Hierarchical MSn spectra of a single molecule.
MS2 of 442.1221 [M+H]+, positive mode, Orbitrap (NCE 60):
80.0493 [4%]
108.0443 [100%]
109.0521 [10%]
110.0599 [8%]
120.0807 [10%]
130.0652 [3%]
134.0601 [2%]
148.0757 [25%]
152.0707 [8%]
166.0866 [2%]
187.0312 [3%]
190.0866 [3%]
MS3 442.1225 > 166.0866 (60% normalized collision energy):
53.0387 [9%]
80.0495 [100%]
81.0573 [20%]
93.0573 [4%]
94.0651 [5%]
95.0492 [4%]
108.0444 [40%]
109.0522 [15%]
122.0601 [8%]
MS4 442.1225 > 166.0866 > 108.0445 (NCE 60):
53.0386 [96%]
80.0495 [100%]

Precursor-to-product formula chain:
C19H19F3N3O6+ -(C10H7F3N2O4)-> C9H12NO2+ -(C3H6O)-> C6H6NO+
- MolecularFormula: C19H18F3N3O6
- Give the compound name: Andarine
- Give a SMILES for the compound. OC(C)(COc1ccc(NC(C)=O)cc1)C(=O)Nc1ccc([N+](=O)[O-])c(C(F)(F)F)c1
